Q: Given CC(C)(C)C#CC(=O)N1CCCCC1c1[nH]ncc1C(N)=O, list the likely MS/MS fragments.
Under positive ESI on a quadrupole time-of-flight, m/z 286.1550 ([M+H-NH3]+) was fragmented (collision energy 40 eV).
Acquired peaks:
-----
(79.0555 6.6) "C6H7+"
(81.0713 5.1) "C6H9+"
(135.0563 4.5) "C7H7N2O+"
(156.0825 3.7) "C11H10N+"
(172.0896 3.7) "C10H10N3+"
(202.0979 100.0) "C11H12N3O+"
(203.1059 5.0)
-----
